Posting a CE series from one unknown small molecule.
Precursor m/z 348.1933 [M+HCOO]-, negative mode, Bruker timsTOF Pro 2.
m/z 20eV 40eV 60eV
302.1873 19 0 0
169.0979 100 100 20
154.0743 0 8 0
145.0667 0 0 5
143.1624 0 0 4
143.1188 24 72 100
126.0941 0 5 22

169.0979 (C8H13N2O2-) rules the low-energy spectrum, and 143.1188 (C7H15N2O-) rules the high-energy one.
Assign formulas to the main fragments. 302.1873 C17H24N3O2-; 169.0979 C8H13N2O2-; 143.1188 C7H15N2O-; 126.0941 C7H12NO-
State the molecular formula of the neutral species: C17H25N3O2
Compound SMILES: CCC(C)NC(=O)C(C)NC(=O)NC1CC1c1ccccc1
